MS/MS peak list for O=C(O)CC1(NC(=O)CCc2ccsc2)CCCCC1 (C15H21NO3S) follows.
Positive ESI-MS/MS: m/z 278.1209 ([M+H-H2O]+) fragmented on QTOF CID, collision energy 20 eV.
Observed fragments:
123.081;100.0 C8H11O+|98.097;24.9 C6H12N+|278.121;18.5 C15H20NO2S+|236.111;16.0 C13H18NOS+|140.107;11.6 C8H14NO+
156.047;7.6 C7H10NOS+|139.022;5.0 C7H7OS+|95.085;2.6 C7H11+
CCS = 158.0
